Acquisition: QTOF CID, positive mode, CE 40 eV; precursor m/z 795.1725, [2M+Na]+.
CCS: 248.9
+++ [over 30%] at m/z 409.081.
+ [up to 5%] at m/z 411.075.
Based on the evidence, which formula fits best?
C17H17F3N2O3S
